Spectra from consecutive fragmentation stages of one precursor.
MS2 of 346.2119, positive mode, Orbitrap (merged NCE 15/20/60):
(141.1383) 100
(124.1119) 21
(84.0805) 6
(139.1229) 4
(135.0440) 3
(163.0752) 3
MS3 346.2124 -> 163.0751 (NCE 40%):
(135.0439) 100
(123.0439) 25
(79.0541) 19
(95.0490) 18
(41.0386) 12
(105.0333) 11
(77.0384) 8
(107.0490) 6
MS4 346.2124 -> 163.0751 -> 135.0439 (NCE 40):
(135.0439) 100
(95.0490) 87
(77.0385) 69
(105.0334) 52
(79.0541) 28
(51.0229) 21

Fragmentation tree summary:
C19H28N3O3+ -(C9H17N3O)-> C10H11O2+ -(C2H4)-> C8H7O2+
Question: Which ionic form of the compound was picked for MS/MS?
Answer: [M+H]+
Question: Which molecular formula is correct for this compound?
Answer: C19H27N3O3
Question: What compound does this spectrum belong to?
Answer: N-[(3,4-dihydro-2H-1,5-benzodioxepin-7-yl)methyl]-3-methyl-octahydropyrrolo[1,2-a]pyrazine-2-carboxamide
Question: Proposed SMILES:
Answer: C1COc2ccc(CNC(=O)N3CC4CCCN4CC3C)cc2OC1
